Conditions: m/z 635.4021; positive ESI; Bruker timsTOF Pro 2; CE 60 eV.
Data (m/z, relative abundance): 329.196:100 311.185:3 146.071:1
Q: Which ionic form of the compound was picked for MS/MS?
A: [2M+Na]+
Q: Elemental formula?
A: C16H26N4O2
Q: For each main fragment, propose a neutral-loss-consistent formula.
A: 329.196 C16H26N4NaO2+
Q: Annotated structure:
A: CC(C)CC(NC(=O)C1CCCCC1)C(=O)Nc1cc[nH]n1
